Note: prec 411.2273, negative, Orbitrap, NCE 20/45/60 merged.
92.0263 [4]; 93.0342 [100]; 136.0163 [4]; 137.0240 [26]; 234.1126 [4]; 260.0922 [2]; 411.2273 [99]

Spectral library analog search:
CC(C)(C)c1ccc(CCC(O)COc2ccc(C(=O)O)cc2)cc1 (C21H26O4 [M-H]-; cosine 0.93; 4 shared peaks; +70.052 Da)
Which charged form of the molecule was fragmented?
[M-H]-
Candidate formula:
C24H32N2O4
Fragmentation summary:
234.1126 C13H16NO3-, 137.0240 C7H5O3-, 136.0163 C7H4O3-, 93.0342 C6H5O-, 92.0263 C6H4O-
What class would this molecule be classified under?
Benzoic acids and derivatives
Structure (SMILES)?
O=C(NC1CCC(Oc2ccc(C(=O)O)cc2)CC1)NC12CC3CC(CC(C3)C1)C2
What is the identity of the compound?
trans-AUCB
